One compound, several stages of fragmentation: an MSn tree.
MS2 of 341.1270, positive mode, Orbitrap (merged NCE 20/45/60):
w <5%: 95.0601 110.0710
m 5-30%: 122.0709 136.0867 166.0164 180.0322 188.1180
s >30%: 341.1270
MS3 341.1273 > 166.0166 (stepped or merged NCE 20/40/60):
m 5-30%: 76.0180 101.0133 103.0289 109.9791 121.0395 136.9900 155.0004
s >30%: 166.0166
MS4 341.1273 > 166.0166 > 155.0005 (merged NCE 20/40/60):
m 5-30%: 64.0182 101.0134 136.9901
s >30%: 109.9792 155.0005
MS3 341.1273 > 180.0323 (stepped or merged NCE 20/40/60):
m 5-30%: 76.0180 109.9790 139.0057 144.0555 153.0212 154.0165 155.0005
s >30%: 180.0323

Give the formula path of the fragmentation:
C17H18ClN6+ -(C10H13N3)-> C7H5ClN3+
C17H18ClN6+ -(C9H11N3)-> C8H7ClN3+
Ion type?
[M+H]+
Formula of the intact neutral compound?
C17H17ClN6
Tentative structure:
Cc1ccnc(N2CC3CN(c4ncc(C#N)cc4Cl)CC3C2)n1
